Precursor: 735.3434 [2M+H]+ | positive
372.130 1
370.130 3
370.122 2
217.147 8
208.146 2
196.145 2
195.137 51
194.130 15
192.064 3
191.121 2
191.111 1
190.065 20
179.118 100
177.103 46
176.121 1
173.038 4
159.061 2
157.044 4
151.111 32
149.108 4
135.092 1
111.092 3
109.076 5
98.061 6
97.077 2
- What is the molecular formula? C16H25N5O3S
- Structure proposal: CCn1cc(C2OCCCC2NS(=O)(=O)c2cn(C(C)C)cn2)cn1
- Instrument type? Bruker timsTOF Pro 2
- Collision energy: 60 eV
- CCS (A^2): 262.9
